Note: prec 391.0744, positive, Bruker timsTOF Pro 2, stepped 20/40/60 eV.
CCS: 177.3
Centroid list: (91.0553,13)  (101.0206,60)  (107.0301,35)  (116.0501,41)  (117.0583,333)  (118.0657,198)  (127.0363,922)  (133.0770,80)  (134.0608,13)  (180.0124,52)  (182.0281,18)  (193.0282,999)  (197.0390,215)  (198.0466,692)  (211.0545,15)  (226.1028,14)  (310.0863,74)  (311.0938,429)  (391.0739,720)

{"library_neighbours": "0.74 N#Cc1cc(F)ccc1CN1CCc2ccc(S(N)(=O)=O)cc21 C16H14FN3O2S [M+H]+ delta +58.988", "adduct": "[M+H]+", "candidate_formulas": "C13H10N8O7 (-0.3 ppm), C24H10F4O (+0.9 ppm), C21H11F5O2 (-2.0 ppm), C16H14F4N2O3S (+2.6 ppm), C15H17Cl2F5N2 (-4.5 ppm); 210 CHNOPSFCl formulas within 10 ppm", "formula": "C16H14F4N2O3S", "fragments": "311.0938 C16H13F4NO+, 118.0657 C8H8N+", "groups": "aniline nitrogen; sulfonamide; benzene ring; trifluoromethyl; aryl fluoride", "name": "1-{[2-fluoro-6-(trifluoromethoxy)phenyl]methyl}-2,3-dihydro-1H-indole-6-sulfonamide", "smiles": "NS(=O)(=O)c1ccc2c(c1)N(Cc1c(F)cccc1OC(F)(F)F)CC2"}
